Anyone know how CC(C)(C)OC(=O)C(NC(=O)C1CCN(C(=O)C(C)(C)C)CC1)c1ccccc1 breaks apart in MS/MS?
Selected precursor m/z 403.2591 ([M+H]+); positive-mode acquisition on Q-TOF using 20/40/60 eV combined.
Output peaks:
- strong (> 30 %): 347.197 [C19H27N2O4+] 112.076 [C6H10NO+]
- medium (5–30 %): 106.066 [C7H8N+] 84.081 [C5H10N+] 245.129 [C14H17N2O2+]
- weak (≤ 5 %): 217.134 [C13H17N2O+] 263.139 [C14H19N2O3+] 196.134 [C11H18NO2+]
CCS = 200.8
